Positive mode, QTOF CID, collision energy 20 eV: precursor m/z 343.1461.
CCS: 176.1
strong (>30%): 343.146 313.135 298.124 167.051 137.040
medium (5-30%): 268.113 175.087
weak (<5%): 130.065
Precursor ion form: [M+H]+. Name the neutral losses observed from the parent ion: CH2O (formaldehyde) to 313.135; CH3NO (formamide (or NH3 + CO)) to 298.124. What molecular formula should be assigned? C19H19FN2O3. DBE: 11. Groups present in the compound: amide; tertiary amine; benzene ring; aryl fluoride. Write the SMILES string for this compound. NC(=O)C1Cc2ccccc2CN1Cc1cc(F)cc2c1OCOC2.
